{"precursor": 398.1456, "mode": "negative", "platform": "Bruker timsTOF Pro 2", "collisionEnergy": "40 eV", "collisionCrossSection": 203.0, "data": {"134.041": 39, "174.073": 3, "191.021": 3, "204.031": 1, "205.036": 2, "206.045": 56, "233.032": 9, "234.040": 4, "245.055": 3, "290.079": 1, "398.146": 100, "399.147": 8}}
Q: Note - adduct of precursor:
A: [M-H]-
Q: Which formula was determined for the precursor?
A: C20H21FN5OS-
Q: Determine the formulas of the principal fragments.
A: 234.040 C12H9FNOS-, 206.045 C11H9FNS-
Q: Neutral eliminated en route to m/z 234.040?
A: C8H12N4
Q: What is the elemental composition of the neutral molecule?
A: C20H22FN5OS
Q: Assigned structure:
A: Cc1nc(Cc2ccc(F)cc2)sc1C(=O)N1CC(N)C(c2ccnn2C)C1
